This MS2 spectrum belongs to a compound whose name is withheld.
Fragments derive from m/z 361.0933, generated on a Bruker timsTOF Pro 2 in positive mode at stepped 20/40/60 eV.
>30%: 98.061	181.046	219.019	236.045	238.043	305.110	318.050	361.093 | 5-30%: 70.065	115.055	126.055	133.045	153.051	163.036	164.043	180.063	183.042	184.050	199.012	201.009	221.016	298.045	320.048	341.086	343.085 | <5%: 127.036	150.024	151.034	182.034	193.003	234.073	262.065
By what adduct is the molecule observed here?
[M+H]+
Give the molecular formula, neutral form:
C16H16ClF3N2O2
Moieties:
amide; lactam; benzene ring; trifluoromethyl; aryl chloride
Proposed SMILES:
CN1CC(C(=O)NC2(c3cc(C(F)(F)F)ccc3Cl)CC2)CC1=O
